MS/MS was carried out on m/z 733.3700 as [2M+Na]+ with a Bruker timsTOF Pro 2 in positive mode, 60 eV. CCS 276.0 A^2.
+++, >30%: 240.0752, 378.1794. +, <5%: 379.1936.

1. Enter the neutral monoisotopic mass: 355.1896
2. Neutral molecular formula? C20H25N3O3
3. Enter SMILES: C1CC1C(=O)Nc1cc(C(=O)N2CC3(CCOCC3)C2C2CC2)ccn1
